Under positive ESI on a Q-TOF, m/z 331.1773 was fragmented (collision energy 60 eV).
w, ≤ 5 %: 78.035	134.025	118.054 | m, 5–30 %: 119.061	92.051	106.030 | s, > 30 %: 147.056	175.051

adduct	[M+H]+
neutral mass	330.1692
precursor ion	C17H23N4O3+
fragments	175.051 C9H7N2O2+, 147.056 C8H7N2O+, 119.061 C7H7N2+, 106.030 C6H4NO+, 92.051 C6H6N+, 78.035 C5H4N+
formula	C17H22N4O3
rdbe	9
groups	amide, tertiary amine, morpholine, pyrrolidine, furan, pyrazole
smiles	Cn1cc(C(=O)N2CCC(N3CCOCC3)C2)c(-c2ccoc2)n1
